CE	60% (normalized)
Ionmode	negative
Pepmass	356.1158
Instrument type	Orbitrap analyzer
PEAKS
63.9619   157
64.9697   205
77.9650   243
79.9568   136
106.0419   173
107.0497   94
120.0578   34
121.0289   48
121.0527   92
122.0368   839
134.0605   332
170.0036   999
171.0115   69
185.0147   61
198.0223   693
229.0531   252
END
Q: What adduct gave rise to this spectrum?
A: [M-H]-
Q: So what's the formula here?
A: C16H23NO6S
Q: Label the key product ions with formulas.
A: 229.0531 C10H13O4S-; 198.0223 C8H8NO3S-; 170.0036 C7H6O3S-; 106.0419 C7H6O-; 79.9568 O3S-; 77.9650 NO2S-; 64.9697 HO2S-; 63.9619 O2S-
Q: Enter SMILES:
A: COCCOc1ccc(S(=O)(=O)N2CCCC(C(=O)O)C2)cc1C
